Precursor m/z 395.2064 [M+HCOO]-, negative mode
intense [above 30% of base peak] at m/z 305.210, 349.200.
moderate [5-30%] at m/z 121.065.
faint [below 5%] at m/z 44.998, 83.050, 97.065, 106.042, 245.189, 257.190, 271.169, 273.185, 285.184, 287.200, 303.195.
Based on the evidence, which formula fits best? C20H30O5. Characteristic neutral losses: CH2O2 (formic acid from the adduct) to 349.200. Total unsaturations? 6. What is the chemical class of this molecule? Organoheterocyclic compounds / Naphthofurans. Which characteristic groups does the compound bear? lactone, alcohol. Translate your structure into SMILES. CC1C2=CC(=O)OC2(O)CC2C1C(O)CC1C(C)(CO)CCCC21C. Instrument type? Orbitrap ID-X. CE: merged NCE 15/20/60.
